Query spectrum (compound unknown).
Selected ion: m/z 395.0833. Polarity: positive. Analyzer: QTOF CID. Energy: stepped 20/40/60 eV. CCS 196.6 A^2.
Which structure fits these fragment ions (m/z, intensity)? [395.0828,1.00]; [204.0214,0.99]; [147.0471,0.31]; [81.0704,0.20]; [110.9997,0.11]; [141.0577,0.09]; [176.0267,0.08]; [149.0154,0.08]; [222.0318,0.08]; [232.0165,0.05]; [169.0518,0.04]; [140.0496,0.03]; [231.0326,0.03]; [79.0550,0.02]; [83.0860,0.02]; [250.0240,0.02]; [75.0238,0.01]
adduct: [M+H]+
formula: C18H19ClN2O4S
groups: amide, sulfone, benzene ring, pyridine, aryl chloride
smiles: O=C(NCC1CCS(=O)(=O)CC1)c1cccc(Oc2ccc(Cl)cc2)n1
